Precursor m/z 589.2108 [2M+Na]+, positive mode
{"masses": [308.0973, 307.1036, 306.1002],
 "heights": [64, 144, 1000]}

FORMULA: C11H17N5O2S
INSTRUMENT: Bruker timsTOF Pro 2
COLLISION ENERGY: 20 eV
CCS: 239.5
